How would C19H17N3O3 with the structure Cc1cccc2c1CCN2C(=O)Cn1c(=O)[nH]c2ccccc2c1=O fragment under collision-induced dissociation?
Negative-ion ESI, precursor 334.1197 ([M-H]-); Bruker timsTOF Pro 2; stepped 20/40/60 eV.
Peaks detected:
dominant [over 30%] | 157.041,201.031,334.120
intermediate [5 to 30%] | 130.066,132.081
minor [up to 5%] | 156.032
CCS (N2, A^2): 191.1
